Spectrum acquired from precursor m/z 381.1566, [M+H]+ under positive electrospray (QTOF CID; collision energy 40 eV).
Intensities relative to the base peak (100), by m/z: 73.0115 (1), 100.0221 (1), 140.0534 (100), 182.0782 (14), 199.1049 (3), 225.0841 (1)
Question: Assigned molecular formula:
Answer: C18H22F2N4OS
Question: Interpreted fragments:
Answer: 182.0782 C10H10F2N+
Question: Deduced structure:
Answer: c1ccc(F)c(N2CCC(NC(=O)NC(C)(C)c3ncc(C)s3)C2)c1F
